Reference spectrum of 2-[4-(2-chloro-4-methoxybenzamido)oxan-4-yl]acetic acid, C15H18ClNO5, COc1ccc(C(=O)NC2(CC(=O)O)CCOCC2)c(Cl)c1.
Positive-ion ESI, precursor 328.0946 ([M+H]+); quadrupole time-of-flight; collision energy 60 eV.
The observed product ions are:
> 30 % at m/z 77.039 [C6H5+] 111.000 [C6H4Cl+] 125.987 [C6H3ClO+] 169.006 [C8H6ClO2+].
5–30 % at m/z 97.993 [C5H3Cl+] 113.016 [C6H6Cl+] 141.011 [C7H6ClO+].
≤ 5 % at m/z 78.047 [C6H6+].
